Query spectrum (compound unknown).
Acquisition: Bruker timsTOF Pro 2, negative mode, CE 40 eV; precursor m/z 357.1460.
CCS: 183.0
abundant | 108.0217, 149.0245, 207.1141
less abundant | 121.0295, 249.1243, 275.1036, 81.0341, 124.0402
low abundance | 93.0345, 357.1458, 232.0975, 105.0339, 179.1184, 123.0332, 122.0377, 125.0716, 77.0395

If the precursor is [M-H]-, then M = 357.1460 + 1.0073 = 358.1533 Da.
Mass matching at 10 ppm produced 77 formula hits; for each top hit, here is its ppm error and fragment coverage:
C12H22N8O3S -0.8 ppm, 100%
C19H22N2O5 +1.1 ppm, 100%
C14H23ClN6O3 +3.5 ppm, 100%
Tied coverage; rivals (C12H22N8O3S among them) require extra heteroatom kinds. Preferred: C19H22N2O5, +1.1 ppm, RDBE 10.
Product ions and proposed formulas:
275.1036 C14H15N2O4-, loss of C5H6O
249.1243 C13H17N2O3-, loss of C6H4O2
207.1141 C11H15N2O2-, loss of C8H6O3
149.0245 C8H5O3-, loss of C11H16N2O2
124.0402 C6H6NO2-, loss of C13H15NO3
121.0295 C7H5O2-, loss of C12H16N2O3
108.0217 C6H4O2-, loss of C13H17N2O3
93.0345 C6H5O-, loss of C13H16N2O4
81.0341 C5H5O-, loss of C14H16N2O4
Bond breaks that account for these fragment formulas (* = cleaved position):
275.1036 *C(=O)NC1CCN(C(=O)COc2ccccc2O)CC1
207.1141 *N1CCC(NC(=O)c2ccoc2C)CC1
149.0245 *C(=O)COc1ccccc1O
124.0402 *NC(=O)c1ccoc1C
Structure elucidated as Cc1occc1C(=O)NC1CCN(C(=O)COc2ccccc2O)CC1; its formula is C19H22N2O5.
